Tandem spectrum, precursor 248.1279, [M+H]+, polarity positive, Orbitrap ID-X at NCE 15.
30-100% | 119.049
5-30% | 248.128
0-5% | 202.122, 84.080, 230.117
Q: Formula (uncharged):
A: C14H17NO3
Q: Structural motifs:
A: carboxylic acid; amide; benzene ring; piperidine
Q: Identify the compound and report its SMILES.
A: Cc1ccccc1C(=O)N1CCCCC1C(=O)O
Q: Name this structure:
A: 1-(2-METHYLBENZOYL)PIPERIDINE-2-CARBOXYLIC ACID
